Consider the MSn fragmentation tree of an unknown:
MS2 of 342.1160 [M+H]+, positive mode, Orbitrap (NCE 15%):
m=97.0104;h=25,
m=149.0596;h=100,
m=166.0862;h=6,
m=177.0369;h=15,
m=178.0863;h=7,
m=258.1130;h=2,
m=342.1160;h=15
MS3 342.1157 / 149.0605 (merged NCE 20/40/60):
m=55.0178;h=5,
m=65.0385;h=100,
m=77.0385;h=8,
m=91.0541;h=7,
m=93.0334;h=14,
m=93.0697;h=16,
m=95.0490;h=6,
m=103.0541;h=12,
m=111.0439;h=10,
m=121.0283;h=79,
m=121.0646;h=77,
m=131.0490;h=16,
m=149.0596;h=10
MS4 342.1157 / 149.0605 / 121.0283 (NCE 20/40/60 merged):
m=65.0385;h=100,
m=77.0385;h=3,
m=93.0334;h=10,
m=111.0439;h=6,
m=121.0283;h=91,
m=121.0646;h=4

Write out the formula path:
C19H20NO3S+, minus C10H11NOS gives C9H9O2+, minus C2H4 gives C7H5O2+
Formula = C19H19NO3S
Smiles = o1ccc(CN(Cc2cccs2)C(=O)c2ccccc2OCC)c1
